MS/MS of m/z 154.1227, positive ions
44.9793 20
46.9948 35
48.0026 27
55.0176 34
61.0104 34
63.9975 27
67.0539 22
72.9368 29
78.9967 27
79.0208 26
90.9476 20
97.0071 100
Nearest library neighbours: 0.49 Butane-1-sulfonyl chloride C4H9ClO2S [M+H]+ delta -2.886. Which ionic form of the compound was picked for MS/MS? [M+H-H2O]+. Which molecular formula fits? C9H17NO2. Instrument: Orbitrap ID-X. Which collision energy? 60% (normalized).
